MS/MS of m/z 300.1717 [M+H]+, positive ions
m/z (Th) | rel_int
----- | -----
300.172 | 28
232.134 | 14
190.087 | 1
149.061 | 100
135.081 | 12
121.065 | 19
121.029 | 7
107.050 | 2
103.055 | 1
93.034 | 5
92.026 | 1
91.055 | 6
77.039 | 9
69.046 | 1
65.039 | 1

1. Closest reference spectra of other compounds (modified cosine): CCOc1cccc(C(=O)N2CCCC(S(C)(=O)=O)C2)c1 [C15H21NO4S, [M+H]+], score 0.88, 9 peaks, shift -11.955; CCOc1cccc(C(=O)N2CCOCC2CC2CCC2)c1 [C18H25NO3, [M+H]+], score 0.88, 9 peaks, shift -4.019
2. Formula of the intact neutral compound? C17H21N3O2
3. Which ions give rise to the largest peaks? 232.134 C14H18NO2+; 149.061 C9H9O2+; 121.065 C8H9O+; 121.029 C7H5O2+; 77.039 C6H5+
4. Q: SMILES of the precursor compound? CCOc1cccc(C(=O)N2CCC(n3ccnc3)CC2)c1
5. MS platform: Bruker timsTOF Pro 2
6. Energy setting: stepped 20/40/60 eV
